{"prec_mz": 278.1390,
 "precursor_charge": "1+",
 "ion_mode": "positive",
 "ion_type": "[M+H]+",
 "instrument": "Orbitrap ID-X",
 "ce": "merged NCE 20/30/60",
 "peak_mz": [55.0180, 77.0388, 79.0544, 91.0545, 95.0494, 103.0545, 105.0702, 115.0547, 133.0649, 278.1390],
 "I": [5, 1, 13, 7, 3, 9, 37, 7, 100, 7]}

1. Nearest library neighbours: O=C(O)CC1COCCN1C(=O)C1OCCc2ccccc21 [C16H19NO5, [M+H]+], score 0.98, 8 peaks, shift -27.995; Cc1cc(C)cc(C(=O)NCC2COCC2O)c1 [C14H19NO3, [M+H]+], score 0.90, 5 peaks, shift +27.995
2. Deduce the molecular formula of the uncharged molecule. C15H19NO4
3. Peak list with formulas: 133.0649 C9H9O+; 115.0547 C9H7+; 105.0702 C8H9+; 103.0545 C8H7+; 79.0544 C6H7+
4. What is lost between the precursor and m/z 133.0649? C6H11NO3
5. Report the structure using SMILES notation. CCc1ccccc1C(=O)N1CCC(OC)(C(=O)O)C1
